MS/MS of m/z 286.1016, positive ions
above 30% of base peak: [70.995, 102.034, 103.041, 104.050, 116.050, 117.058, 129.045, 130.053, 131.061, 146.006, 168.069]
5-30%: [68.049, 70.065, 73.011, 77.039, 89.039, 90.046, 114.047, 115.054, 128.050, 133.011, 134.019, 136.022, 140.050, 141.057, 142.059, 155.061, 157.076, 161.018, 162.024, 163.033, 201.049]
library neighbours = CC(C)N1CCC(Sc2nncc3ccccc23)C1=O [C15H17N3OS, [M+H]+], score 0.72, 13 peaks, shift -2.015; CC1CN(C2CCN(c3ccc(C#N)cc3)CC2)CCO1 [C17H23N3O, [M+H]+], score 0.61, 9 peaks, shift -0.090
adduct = [M+H]+
neutral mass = 285.0936
formula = C15H15N3OS
fragments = 131.061 C8H7N2+; 130.053 C8H6N2+; 129.045 C8H5N2+
groups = lactam, thioether, benzene ring
smiles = O=C1C(Sc2nncc3ccccc23)CCN1C1CC1
instrument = Bruker timsTOF Pro 2
collision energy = 60 eV
ccs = 161.5
